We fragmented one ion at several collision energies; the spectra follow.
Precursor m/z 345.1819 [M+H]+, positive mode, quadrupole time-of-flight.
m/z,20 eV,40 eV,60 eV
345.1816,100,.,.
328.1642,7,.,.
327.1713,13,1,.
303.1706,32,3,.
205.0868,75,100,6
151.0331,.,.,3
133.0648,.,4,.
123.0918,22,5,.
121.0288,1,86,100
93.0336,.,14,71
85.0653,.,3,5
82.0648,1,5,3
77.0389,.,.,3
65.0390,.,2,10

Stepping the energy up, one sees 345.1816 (C19H25N2O4+) lose its lead to 121.0288 (C7H5O2+).
Formula	C19H24N2O4
Name	9-{3-[(oxolan-2-yl)methoxy]benzoyl}-3,9-diazabicyclo[4.2.1]nonan-4-one
Smiles	O=C1CC2CCC(CN1)N2C(=O)c1cccc(OCC2CCCO2)c1
